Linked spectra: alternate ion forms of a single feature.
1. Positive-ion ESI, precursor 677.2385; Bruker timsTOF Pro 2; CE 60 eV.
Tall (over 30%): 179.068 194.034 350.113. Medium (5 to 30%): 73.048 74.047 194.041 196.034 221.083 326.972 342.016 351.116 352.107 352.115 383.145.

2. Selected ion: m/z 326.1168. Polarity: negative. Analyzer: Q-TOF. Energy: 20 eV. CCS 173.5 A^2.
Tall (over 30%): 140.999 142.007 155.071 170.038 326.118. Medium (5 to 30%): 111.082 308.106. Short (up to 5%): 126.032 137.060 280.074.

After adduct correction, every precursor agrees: 327.1246 from 677.2385 as [2M+Na]+; 327.1241 from 326.1168 as [M-H]-.
Q: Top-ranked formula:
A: C16H22ClNO4
Q: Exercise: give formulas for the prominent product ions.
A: from the [M-H]- precursor, 308.106 C16H19ClNO3-; 170.038 C8H9ClNO-; 155.071 C8H11O3-; 142.007 C6H5ClNO-; 111.082 C7H11O-
Q: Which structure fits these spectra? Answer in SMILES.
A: CCOc1c(Cl)cccc1NC(=O)CC(CC)(CC)C(=O)O
